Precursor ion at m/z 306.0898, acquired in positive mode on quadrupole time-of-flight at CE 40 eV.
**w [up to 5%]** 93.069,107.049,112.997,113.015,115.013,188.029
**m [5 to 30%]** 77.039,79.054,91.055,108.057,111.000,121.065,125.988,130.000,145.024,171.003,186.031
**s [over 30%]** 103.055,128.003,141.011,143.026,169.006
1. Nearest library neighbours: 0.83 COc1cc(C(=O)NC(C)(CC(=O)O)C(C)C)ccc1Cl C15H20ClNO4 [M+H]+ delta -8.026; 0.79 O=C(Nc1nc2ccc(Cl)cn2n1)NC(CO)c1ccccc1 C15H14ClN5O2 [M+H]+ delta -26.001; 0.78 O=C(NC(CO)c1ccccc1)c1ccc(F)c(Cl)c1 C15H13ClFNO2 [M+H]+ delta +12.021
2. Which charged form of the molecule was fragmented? [M+H]+
3. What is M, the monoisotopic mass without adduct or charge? 305.0819
4. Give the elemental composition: C16H16ClNO3
5. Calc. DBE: 9
6. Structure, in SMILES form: c1c(C(=O)NC(CO)c2ccccc2)ccc(Cl)c1OC
